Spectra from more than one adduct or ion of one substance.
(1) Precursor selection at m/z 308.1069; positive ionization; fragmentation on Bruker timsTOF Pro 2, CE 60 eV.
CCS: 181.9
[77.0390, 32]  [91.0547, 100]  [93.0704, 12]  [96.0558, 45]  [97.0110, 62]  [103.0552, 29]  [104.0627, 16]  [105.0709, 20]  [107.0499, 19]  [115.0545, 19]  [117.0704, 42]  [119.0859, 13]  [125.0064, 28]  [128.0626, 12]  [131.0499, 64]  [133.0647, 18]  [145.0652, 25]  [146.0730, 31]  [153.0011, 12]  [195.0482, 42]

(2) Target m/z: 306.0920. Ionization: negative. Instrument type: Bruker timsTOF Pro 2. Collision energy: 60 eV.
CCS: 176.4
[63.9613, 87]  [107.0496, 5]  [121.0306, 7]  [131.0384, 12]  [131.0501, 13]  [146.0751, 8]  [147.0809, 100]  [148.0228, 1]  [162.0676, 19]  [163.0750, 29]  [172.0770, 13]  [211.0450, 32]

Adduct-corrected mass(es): 307.0996 from 308.1069 as [M+H]+, 307.0993 from 306.0920 as [M-H]-.
formula: C14H17N3O3S
fragments: from the [M+H]+ precursor, 195.0482 C10H11O2S+; 131.0499 C9H7O+; 97.0110 C5H5S+; 96.0558 C4H6N3+; 91.0547 C7H7+
smiles: Cc1n[nH]cc1NS(=O)(=O)c1ccc2c(c1)CC(C)(C)O2
